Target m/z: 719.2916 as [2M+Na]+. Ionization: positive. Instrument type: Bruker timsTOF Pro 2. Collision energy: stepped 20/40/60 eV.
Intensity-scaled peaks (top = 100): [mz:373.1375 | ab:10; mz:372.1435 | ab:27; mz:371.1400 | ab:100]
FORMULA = C18H24N2O3S
FRAGMENTS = 371.1400 C18H24N2NaO3S+
